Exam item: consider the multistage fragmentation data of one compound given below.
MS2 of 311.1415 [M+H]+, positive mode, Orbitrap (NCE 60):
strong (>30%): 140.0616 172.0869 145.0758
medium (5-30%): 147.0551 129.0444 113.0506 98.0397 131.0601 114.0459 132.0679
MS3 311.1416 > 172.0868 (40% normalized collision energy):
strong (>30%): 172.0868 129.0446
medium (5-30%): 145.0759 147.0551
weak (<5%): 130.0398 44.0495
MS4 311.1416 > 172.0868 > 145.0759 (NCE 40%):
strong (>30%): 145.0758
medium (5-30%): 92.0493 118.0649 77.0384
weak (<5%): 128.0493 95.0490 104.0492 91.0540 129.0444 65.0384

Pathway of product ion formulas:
C16H16FN6+ -(C6H6FN3)-> C10H10N3+ -(CHN)-> C9H9N2+
Q: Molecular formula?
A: C16H15FN6
Q: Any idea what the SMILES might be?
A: Fc1cnc(N2CCN(c3cnc4ccccc4n3)CC2)nc1
